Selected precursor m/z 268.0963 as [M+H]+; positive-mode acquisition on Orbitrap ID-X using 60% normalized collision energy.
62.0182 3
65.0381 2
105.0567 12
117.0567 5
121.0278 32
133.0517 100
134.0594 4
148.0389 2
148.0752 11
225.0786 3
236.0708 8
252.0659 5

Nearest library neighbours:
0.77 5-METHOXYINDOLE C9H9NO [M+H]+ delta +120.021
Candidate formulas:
C11H14ClN5O (+1.3 ppm), C16H13NO3 (-1.9 ppm), C7H15FN5O3P (-2.4 ppm), C9H10FN7O2 (+3.8 ppm), C9H19ClN3O2P (-4.9 ppm); 13 CHNOPSFCl formulas within 5 ppm
Which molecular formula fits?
C16H13NO3
Label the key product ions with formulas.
105.0567 C7H7N+
Compound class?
Phenylpropanoids and polyketides > Flavonoids > O-methylated flavonoids
Predicted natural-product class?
Shikimates and Phenylpropanoids > Flavonoids > Flavones
Best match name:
2-(2-amino-3-methoxyphenyl)-4H-1-benzopyran-4-one
Connectivity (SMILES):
COc1cccc(-c2cc(=O)c3ccccc3o2)c1N
What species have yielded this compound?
Pestalotiopsis neglecta
